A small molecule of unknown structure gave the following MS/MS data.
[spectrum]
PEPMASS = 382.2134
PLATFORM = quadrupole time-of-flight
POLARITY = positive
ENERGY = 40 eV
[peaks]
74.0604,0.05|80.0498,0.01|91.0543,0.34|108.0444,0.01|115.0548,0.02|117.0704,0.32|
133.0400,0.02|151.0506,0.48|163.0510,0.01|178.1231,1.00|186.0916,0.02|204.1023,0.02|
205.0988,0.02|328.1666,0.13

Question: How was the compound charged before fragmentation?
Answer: [M+H]+
Question: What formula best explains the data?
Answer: C22H27N3O3
Question: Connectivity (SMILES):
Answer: C(NC(=O)N1CCOC(Cc2ccccc2)C1)c1ccnc(OCC2CC2)c1
